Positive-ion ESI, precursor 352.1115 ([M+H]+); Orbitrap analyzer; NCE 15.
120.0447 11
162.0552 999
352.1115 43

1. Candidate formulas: C19H17N3O2S (+0.2 ppm), C11H19ClFN7OS (-0.6 ppm), C8H17ClF3N7O3 (+2.5 ppm); 47 CHNOPSFCl formulas within 5 ppm
2. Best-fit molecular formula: C19H17N3O2S
3. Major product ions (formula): 162.0552 C9H8NO2+
4. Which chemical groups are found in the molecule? amide, aniline nitrogen, benzene ring, thiophene
5. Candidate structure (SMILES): c1(C(=O)Nc2cc(-c3cccs3)ccc2N)ccc(NC(C)=O)cc1
